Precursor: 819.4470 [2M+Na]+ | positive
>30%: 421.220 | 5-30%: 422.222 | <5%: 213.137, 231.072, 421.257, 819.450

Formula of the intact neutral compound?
C20H29F3N4O
Functional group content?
tertiary amine; aniline nitrogen; urea; benzene ring; piperidine; pyrrolidine; trifluoromethyl
Give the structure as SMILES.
c1ccccc1N(C)C1CCN(C(=O)NCC2CCN(CC(F)(F)F)C2)CC1
MS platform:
Bruker timsTOF Pro 2
Energy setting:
20/40/60 eV combined
CCS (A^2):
281.7
